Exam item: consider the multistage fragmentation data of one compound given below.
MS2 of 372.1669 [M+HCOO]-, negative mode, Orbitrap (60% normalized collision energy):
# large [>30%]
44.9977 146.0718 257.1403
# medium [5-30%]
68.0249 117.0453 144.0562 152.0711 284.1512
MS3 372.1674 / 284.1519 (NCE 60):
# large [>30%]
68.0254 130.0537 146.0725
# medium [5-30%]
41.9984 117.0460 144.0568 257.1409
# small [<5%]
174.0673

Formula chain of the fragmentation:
C18H22N5O4-, minus C3H4O3 gives C15H18N5O-
- Which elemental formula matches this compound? C17H21N5O2
- Annotation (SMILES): CC(=O)N1CCCCC1C(=O)NCc1cccc(-n2cncn2)c1
